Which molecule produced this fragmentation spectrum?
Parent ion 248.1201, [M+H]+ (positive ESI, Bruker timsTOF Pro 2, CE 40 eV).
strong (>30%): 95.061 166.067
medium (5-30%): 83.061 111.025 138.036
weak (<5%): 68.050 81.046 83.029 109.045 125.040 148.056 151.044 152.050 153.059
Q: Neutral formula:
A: C13H14FN3O
Q: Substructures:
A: aniline nitrogen; benzene ring; pyrazole; aryl fluoride
Q: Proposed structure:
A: N1(Cc2ccnn2C)CCOc2ccc(F)cc21
